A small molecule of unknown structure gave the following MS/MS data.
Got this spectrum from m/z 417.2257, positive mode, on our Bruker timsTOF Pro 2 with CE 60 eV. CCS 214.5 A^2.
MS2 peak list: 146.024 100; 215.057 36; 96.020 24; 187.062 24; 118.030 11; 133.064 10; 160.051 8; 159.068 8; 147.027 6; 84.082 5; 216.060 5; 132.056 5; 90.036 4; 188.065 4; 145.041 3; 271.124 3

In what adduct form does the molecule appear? [M+NH4]+. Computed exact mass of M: 399.1907. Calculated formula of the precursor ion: C20H29N6O4+. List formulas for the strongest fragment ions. 215.057 C10H7N4O2+; 187.062 C9H7N4O+; 159.068 C8H7N4+; 146.024 C8H4NO2+; 132.056 C7H6N3+; 118.030 C7H4NO+; 96.020 C3H2N3O+; 84.082 C5H10N+. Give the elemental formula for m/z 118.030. C7H4NO+. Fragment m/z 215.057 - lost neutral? C10H22N2O2. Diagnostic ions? 84.082 = tetrahydropyridinium (piperidine type). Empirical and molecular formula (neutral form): C20H25N5O4. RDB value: 11. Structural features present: carboxylic acid, amide, benzene ring, piperidine. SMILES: CC(C)(C)n1cnc(C(=O)Nc2cccc(C(=O)N3CCCCC3C(=O)O)c2)n1.
